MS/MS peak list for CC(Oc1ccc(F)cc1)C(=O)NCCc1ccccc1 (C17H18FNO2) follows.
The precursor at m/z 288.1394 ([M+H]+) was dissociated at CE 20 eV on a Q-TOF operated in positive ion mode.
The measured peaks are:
strong (>30%): 104.062 [C8H8+] 105.070 [C8H9+] 122.097 [C8H12N+] 139.056 [C8H8FO+] 148.112 [C10H14N+] 288.140 [C17H19FNO2+]
medium (5-30%): 86.060 [C4H8NO+] 131.086 176.107 [C11H14NO+] 177.115 [C11H15NO+]
weak (<5%): 148.076 [C9H10NO+]
Ion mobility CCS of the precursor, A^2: 167.5
